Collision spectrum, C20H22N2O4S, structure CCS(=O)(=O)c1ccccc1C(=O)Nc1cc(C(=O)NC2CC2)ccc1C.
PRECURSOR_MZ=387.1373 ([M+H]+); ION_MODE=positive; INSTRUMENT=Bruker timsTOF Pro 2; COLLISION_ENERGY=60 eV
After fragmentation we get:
tall (above 30% of base peak):
168.996 [C7H5O3S+]
medium (5-30%):
97.011 [C5H5S+]	104.026 [C7H4O+]	113.006 [C5H5OS+]	121.029	141.001 [C6H5O2S+]	151.993 [C7H4O2S+]
short (below 5%):
76.031 [C6H4+]
CCS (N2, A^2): 183.8
